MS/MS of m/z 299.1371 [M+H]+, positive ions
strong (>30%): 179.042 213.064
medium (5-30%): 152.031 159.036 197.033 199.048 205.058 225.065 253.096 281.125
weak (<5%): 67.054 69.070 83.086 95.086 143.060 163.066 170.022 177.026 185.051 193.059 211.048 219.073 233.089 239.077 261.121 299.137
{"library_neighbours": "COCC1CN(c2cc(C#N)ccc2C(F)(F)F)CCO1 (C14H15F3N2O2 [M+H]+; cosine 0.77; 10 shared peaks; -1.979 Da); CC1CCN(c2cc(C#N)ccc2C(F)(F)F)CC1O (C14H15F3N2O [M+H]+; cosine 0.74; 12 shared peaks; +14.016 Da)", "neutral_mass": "298.1293", "formula": "C15H17F3N2O", "smiles": "CC1(CO)CCN(c2cc(C#N)ccc2C(F)(F)F)CC1", "name": "3-[4-(hydroxymethyl)-4-methylpiperidin-1-yl]-4-(trifluoromethyl)benzonitrile", "instrument": "Bruker timsTOF Pro 2", "collision_energy": "40 eV", "ccs": "162.0"}
